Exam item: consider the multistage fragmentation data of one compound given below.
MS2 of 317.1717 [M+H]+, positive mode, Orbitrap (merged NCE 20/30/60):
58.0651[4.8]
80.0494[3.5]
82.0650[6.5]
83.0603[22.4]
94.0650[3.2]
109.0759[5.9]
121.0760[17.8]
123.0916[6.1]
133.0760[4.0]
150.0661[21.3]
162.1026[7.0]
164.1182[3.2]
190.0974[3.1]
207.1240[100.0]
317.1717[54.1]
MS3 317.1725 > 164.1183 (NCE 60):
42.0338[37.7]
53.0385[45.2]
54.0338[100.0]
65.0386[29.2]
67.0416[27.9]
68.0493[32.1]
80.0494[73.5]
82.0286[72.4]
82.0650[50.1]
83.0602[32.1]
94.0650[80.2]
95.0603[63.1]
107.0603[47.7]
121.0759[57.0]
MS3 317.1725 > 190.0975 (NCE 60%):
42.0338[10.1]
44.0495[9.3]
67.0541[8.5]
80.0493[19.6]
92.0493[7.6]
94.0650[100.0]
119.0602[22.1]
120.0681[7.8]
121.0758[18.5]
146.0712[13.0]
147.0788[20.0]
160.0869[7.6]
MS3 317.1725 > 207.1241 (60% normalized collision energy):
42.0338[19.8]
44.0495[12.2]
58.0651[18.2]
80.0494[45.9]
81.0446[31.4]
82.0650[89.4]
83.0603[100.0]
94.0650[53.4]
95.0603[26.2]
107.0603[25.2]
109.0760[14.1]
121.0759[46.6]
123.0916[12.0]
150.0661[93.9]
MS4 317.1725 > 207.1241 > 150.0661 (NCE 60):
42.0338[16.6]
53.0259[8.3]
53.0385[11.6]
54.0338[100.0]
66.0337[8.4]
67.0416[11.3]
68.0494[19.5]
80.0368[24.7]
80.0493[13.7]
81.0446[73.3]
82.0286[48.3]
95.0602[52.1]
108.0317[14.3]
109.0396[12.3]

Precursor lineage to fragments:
C15H21N6O2+ -(C6H7N3O2)-> C9H14N3+
C15H21N6O2+ -(C5H9N3O)-> C10H12N3O+
C15H21N6O2+ -(C5H6N2O)-> C10H15N4O+ -(C3H7N)-> C7H8N3O+
Question: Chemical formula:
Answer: C15H20N6O2
Question: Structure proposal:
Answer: CN1CC(NC(=O)c2nc(C3CC3)no2)C(c2cncn2C)C1
